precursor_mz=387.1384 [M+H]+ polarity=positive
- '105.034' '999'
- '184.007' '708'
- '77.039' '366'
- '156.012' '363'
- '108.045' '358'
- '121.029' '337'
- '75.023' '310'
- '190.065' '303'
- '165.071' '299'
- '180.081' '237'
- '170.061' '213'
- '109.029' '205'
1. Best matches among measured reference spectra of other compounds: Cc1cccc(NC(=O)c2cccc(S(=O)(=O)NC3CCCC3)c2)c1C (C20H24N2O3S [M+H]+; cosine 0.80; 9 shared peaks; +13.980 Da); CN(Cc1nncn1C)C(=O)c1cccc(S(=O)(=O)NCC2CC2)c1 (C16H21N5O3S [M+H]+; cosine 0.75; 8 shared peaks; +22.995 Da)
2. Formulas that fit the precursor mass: C17H21ClF2N4O2 (-2.6 ppm), C20H22N2O4S (+2.8 ppm), C19H24ClFO5 (+3.9 ppm), C15H26ClF2N2O3P (-6.8 ppm), C10H23ClF4N6OS (+8.4 ppm); 138 CHNOPSFCl formulas within 10 ppm
3. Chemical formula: C20H22N2O4S
4. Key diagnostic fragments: 105.034 = benzoyl; 77.039 = phenyl
5. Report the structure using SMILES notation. O=C(Nc1ccc2c(c1)COC2)c1cccc(S(=O)(=O)NC2CCCC2)c1
6. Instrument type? Bruker timsTOF Pro 2
7. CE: 60 eV
8. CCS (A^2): 205.8
